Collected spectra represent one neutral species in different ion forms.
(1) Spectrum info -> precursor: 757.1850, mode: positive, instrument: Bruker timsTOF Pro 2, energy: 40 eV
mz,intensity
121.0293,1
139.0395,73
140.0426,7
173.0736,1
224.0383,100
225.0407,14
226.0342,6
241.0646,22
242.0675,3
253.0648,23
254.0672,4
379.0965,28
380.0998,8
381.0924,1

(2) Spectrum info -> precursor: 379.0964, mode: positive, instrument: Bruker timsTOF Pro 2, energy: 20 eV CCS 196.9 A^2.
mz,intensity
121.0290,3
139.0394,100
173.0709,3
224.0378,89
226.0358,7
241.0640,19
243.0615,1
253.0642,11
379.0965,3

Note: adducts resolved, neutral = 378.0889 from 757.1850 as [2M+H]+; 378.0891 from 379.0964 as [M+H]+.
What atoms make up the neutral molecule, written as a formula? C17H18N2O6S. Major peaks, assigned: from the [2M+H]+ precursor, 224.0383 C10H10NO3S+; 139.0395 C7H7O3+. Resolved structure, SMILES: Cc1oc(CNC(=O)c2ccc3c(c2)CCN3S(C)(=O)=O)cc1C(=O)O. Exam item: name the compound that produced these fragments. 5-{[(1-methanesulfonyl-2,3-dihydro-1H-indol-5-yl)formamido]methyl}-2-methylfuran-3-carboxylic acid.
